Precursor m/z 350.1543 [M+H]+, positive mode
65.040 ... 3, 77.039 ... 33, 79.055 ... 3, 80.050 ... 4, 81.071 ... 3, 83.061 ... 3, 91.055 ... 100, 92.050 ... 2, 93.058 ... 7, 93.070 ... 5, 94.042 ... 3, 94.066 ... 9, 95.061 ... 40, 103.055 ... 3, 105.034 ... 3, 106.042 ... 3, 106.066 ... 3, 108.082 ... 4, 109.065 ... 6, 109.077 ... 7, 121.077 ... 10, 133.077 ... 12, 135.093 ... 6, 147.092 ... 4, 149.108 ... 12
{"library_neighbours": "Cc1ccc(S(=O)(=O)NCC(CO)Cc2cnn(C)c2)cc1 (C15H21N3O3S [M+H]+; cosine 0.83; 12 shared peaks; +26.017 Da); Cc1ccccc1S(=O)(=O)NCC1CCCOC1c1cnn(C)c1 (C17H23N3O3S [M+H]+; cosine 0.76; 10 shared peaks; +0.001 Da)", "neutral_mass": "349.1460", "formula": "C17H23N3O3S", "precursor_ion": "C17H24N3O3S+", "fragments": "149.108 C9H13N2+; 133.077 C8H9N2+; 95.061 C5H7N2+; 91.055 C7H7+; 77.039 C6H5+", "diagnostic_ions": "77.039 = phenyl", "smiles": "O=S(=O)(c1cc(C)ccc1OC)N1CCCCC1c1cc(C)n[nH]1", "instrument": "Bruker timsTOF Pro 2", "collision_energy": "60 eV", "ccs": "182.4"}
